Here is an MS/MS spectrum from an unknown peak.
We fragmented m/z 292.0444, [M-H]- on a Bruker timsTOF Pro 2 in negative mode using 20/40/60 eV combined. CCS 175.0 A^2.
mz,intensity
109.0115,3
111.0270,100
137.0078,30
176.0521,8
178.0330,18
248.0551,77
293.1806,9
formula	C14H12FNO3S
smiles	O=C(CCc1cccs1)Nc1ccc(F)c(C(=O)O)c1
